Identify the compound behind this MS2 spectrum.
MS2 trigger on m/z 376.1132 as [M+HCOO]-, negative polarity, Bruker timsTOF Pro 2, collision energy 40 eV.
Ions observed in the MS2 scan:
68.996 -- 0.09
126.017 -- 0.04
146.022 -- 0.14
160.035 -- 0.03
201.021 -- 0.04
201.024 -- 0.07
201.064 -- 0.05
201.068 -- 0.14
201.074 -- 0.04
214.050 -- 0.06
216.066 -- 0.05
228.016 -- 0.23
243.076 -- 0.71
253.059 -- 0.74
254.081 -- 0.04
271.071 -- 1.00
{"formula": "C14H16F3N3O3", "groups": "amide, alcohol, pyridine, piperidine, trifluoromethyl", "smiles": "NC(=O)CC1(O)CCCN(C(=O)c2cccc(C(F)(F)F)n2)C1"}
